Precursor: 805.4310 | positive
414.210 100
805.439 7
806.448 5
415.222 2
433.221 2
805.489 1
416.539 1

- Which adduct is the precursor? [2M+Na]+
- Provide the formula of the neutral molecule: C19H29N5O4
- What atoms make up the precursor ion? C38H58N10NaO8+
- Instrument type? Bruker timsTOF Pro 2
- Which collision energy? 20 eV
- Collision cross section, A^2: 284.8
